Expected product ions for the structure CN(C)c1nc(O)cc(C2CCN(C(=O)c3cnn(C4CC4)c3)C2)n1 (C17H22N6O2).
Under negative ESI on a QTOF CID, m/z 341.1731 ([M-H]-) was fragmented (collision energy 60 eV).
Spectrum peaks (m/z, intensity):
peak_mz	Relative	Annotation
92.050	4	C6H6N-
107.063	4	C6H7N2-
109.040	2	C5H5N2O-
119.024	3	C6H3N2O-
121.039	4	C6H5N2O-
133.041	7	C7H5N2O-
135.056	10	C7H7N2O-
148.056	3
151.076	7
164.083	100	C8H10N3O-
178.099	25	C9H12N3O-
188.083	4	C10H10N3O-
189.078	3	C9H9N4O-
190.097	5	C10H12N3O-
205.109	4	C10H13N4O-
207.128	16
CCS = 186.5
